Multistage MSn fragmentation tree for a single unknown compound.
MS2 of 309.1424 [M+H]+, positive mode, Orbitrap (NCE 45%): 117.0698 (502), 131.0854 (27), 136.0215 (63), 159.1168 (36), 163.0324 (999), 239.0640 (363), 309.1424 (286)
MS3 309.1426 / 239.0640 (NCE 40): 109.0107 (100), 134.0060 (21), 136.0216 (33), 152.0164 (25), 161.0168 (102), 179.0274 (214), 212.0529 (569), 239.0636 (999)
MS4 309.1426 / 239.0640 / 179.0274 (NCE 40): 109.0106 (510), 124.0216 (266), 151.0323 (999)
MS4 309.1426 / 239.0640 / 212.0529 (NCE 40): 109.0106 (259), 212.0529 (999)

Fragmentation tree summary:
C19H21N2S+, minus C5H10 gives C14H11N2S+, minus CHN gives C13H10NS+
Write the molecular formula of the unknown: C19H20N2S
Resolved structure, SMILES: CC(C)C1CN2C(=NC1c1ccccc1)Sc1ccccc12
